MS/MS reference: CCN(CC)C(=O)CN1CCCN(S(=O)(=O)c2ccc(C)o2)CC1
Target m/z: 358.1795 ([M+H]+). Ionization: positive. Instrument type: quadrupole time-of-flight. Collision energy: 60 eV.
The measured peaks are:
68.050 (7, C4H6N+), 70.066 (7, C4H8N+), 82.065 (50, C5H8N+), 83.061 (9, C4H7N2+), 83.073 (14, C5H9N+), 84.081 (6, C5H10N+), 95.050 (100, C6H7O+), 97.029 (60), 97.077 (14, C5H9N2+), 108.058 (9), 109.065 (7, C7H9O+), 111.092 (84, C6H11N2+), 129.001 (13, C5H5O2S+), 135.092 (7, C8H11N2+), 144.996 (56, C5H5O3S+), 214.053 (7, C9H12NO3S+)
CCS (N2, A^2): 185.0
